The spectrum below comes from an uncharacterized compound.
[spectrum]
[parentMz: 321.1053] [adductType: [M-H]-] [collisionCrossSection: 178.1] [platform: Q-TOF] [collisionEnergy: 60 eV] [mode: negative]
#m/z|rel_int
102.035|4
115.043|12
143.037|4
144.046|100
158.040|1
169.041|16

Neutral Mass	322.1118
Precursor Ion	C19H14FN2O2-
Formula	C19H15FN2O2
Rdbe	13
Smiles	O=C(NC1CCc2ccc(F)cc21)c1c[nH]c2ccccc2c1=O
